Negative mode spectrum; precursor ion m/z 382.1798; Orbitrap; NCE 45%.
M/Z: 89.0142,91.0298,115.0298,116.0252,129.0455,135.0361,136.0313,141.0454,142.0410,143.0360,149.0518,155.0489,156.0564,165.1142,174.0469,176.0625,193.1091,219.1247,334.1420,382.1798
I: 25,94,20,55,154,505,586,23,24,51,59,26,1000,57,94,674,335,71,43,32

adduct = [M-H]-
neutral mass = 383.1870
fragments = 193.1091 C9H13N4O-; 176.0625 C9H7FN3-; 156.0564 C9H6N3-; 136.0313 C6H3FN3-; 135.0361 C7H4FN2-
formula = C19H22FN7O
smiles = Cc1nc(C(=O)N(C)C)nc(N2CCC(Nc3ncc(C#N)cc3F)C2)c1C
